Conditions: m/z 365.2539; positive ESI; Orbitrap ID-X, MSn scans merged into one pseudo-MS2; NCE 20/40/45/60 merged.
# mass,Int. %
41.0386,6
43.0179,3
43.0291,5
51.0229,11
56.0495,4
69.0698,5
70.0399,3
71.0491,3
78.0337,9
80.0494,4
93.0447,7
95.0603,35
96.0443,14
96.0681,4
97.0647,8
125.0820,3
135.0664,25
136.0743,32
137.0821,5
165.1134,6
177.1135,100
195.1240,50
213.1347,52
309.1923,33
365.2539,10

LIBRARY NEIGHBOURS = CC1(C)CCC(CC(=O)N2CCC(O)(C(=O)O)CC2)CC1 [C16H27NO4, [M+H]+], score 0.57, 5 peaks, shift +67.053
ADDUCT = [M+H]+
FORMULA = C19H32N4O3
SMILES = CC(C)Cn1c(C2CCCO2)nnc1N1CC(C)OC2(CCOCC2)C1
